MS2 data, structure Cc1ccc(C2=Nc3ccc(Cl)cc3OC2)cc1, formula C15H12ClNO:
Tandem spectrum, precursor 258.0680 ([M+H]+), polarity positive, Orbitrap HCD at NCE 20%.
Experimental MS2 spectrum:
- S > 30 %: 258.0681 [C15H13ClNO+]
- M 5–30 %: 166.0054 [C8H5ClNO+]
- W ≤ 5 %: 105.0699; 223.0994 [C15H13NO+]; 230.0733 [C14H13ClN+]
